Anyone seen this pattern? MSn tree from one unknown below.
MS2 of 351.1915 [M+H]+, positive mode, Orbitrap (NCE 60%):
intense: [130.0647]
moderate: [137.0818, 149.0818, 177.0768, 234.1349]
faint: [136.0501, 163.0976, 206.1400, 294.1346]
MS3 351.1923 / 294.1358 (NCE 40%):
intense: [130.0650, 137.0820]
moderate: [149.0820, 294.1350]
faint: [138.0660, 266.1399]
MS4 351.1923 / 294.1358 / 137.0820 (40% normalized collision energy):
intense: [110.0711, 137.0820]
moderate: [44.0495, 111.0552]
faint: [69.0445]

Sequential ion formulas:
C19H23N6O+, minus C3H7N gives C16H16N5O+, minus C10H7NO gives C6H9N4+
Question: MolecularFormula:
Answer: C19H22N6O
Question: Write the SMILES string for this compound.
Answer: CN1CCN(c2cc(NC(=O)Cn3ccc4ccccc43)ncn2)CC1
